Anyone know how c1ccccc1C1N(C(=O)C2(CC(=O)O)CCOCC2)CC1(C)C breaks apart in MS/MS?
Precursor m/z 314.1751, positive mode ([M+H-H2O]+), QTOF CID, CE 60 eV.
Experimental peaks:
#m/e|Intensity|annotation
65.0393|0.02|C5H5+
77.0395|0.13|C6H5+
79.0551|0.22|C6H7+
81.0707|0.19|C6H9+
82.0658|0.03|C5H8N+
83.0501|0.08|C5H7O+
91.0547|1.00|C7H7+
98.0612|0.02|C5H8NO+
103.0549|0.15|C8H7+
105.0704|0.60|
115.0547|0.59|C9H7+
117.0702|0.76|C9H9+
126.0551|0.02|C6H8NO2+
127.0553|0.07|C10H7+
128.0627|0.22|C10H8+
129.0705|0.31|C10H9+
130.0781|0.43|C10H10+
143.0859|0.08|C11H11+
145.1017|0.20|C11H13+
